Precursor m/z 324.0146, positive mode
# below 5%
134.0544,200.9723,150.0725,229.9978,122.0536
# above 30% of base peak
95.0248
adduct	[M+H]+
formula	C13H11BrFN3O
fragments	95.0248 C4H3N2O+
groups	amide, benzene ring, pyrazole, aryl fluoride, aryl bromide
smiles	O=C(c1cc[nH]n1)N1CCc2c(Br)ccc(F)c2C1
instrument	Bruker timsTOF Pro 2
collision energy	60 eV
ccs	160.5
